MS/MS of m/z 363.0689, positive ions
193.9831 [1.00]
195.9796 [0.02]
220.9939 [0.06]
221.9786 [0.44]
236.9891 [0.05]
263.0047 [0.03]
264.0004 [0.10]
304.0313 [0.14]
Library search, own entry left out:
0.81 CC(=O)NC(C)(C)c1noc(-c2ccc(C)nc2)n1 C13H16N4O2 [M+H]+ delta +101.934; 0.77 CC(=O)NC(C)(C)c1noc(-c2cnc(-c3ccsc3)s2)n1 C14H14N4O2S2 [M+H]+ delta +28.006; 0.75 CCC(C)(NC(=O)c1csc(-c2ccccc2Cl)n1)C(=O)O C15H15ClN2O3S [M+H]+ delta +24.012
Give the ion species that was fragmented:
[M+H]+
Q: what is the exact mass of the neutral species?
362.0604
What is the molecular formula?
C16H15ClN4O2S
Which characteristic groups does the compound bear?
amide; benzene ring; thiazole; aryl chloride
Structure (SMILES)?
CC(=O)NC(C)(C)c1noc(-c2cnc(-c3ccccc3Cl)s2)n1
MS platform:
Bruker timsTOF Pro 2
Energy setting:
40 eV
CCS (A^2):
184.8
